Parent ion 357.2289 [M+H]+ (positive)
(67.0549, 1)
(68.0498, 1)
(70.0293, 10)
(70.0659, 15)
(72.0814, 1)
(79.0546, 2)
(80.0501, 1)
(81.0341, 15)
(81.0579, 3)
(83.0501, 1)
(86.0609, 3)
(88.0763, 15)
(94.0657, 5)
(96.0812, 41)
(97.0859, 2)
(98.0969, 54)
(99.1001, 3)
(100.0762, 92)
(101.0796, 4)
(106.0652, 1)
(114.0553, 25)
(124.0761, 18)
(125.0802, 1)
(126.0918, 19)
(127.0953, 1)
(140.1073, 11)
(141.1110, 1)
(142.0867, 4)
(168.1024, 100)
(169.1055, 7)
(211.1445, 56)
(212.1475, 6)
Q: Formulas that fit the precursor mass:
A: C20H28N4O2 (+1.1 ppm), C15H31F3N4S (-1.5 ppm), C14H34Cl2N6 (-1.6 ppm), C20H36OS2 (+2.4 ppm), C13H25FN10O (+5.4 ppm); 34 CHNOPSFCl formulas within 10 ppm
Q: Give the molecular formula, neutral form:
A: C20H28N4O2
Q: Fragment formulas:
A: 211.1445 C11H19N2O2+; 168.1024 C9H14NO2+; 100.0762 C5H10NO+; 98.0969 C6H12N+; 96.0812 C6H10N+
Q: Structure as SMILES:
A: Cn1c(CCN2CCCC(C(=O)N3CCOCC3)C2)nc2ccccc21
Q: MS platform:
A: Bruker timsTOF Pro 2
Q: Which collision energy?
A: 60 eV
Q: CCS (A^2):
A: 186.4
